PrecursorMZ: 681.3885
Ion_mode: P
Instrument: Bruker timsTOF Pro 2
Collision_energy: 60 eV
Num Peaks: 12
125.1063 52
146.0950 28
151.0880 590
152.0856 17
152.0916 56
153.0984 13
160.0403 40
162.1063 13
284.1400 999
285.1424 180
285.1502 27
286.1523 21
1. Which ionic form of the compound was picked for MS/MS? [2M+H]+
2. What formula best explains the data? C19H24N4O2
3. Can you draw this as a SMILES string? CC(C)c1[nH]nc(C)c1C(=O)NCc1ccc(C(=O)NC2CC2)cc1
